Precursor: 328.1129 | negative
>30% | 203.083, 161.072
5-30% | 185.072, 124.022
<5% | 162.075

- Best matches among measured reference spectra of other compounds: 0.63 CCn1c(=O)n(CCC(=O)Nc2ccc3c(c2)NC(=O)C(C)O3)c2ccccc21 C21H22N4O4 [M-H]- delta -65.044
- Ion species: [M-H]-
- Neutral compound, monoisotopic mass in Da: 329.1198
- Which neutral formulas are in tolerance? C17H19N3O2S (+1.2 ppm), C11H22Cl2FN5O (+5.0 ppm), C8H18F2N7O3P (+7.6 ppm), C15H18F3N3S (+8.6 ppm), C9H20FN5O5S (+9.9 ppm); 54 CHNOPSFCl formulas within 10 ppm
- Empirical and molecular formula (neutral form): C17H19N3O2S
- Predicted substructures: amide, benzene ring, thiazole
- Propose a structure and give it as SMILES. C(=O)(Nc1ccc(C)c(NC(C)=O)c1C)c1cnc(C2CC2)s1
- MS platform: Bruker timsTOF Pro 2
- CE: 40 eV
- CCS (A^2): 185.4
